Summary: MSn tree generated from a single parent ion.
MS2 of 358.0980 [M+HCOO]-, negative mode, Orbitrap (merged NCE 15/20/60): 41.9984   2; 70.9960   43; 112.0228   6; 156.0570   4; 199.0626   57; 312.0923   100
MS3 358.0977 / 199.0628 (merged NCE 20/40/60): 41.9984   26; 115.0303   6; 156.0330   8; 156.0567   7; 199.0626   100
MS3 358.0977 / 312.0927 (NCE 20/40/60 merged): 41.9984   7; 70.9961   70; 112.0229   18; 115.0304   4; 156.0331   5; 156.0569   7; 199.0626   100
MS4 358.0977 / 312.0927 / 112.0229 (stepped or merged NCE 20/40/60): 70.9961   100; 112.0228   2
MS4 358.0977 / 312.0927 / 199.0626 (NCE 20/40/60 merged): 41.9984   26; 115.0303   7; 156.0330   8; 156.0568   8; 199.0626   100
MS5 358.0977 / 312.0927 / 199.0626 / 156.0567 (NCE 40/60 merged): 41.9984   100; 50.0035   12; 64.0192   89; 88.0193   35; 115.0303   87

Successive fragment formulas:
C16H16N5O3S-, minus C6H9NO2S gives C10H7N4O-
C16H16N5O3S-, minus CH2O2 gives C15H14N5OS-, minus C10H8N4O gives C5H6NS-
C16H16N5O3S-, minus CH2O2 gives C15H14N5OS-, minus C5H7NS gives C10H7N4O-, minus CHNO gives C9H6N3-
Q: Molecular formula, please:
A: C15H15N5OS
Q: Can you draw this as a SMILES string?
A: c1(-c2cccc(NC(=O)c3sc(C)nc3C)c2)n[nH]c(C)n1
